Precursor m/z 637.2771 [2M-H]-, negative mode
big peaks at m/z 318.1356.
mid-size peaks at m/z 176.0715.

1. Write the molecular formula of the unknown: C17H21NO5
2. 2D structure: O=C(O)CC1(NC(=O)c2ccc3c(c2)CCOC3)CCOCC1
3. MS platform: Bruker timsTOF Pro 2
4. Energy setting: 20/40/60 eV combined
5. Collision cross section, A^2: 240.9
